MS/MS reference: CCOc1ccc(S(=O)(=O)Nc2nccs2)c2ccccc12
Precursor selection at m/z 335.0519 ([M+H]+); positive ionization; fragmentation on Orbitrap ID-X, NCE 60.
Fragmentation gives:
mz,intensity,formula
103.0539,3,
105.0332,2,
115.0539,27,C9H7+
131.0488,18,
143.0488,23,C10H7O+
144.0567,9,C10H8O+
159.0437,100,
161.0594,68,
171.0551,3,
171.0803,4,C12H11O+
187.0752,2,
189.0908,29,
